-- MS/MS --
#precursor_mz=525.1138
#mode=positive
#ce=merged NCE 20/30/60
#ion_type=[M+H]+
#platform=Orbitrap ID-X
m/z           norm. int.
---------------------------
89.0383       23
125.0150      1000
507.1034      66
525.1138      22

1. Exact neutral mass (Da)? 524.1074
2. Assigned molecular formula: C23H20ClF3N4O5
3. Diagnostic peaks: 125.0150 = chlorobenzyl
4. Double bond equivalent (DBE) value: 14
5. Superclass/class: Purines and purine derivatives
6. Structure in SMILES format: c1(Cn2c(Oc3cccc(OC(F)(F)F)c3)nc3c2c(=O)n(CCCO)c(=O)n3C)ccc(Cl)cc1
